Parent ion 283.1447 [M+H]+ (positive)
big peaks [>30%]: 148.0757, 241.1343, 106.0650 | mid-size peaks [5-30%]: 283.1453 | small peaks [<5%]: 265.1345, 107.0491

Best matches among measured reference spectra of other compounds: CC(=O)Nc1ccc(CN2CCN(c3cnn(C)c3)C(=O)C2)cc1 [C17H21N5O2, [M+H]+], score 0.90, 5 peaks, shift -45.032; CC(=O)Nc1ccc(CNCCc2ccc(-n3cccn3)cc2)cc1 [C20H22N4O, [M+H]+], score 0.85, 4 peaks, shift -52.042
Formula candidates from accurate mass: C17H18N2O2 (+2.1 ppm), C14H22ClF3 (+4.3 ppm), C16H23ClO2 (-4.4 ppm); 13 CHNOPSFCl formulas within 5 ppm
Formula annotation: C17H18N2O2
Best-matching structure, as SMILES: CC(=O)Nc1ccc(Cc2ccc(NC(C)=O)cc2)cc1
Compound: 4',4''-Methylenebis(acetanilide)
Which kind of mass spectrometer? Orbitrap ID-X
Collision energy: NCE 15%
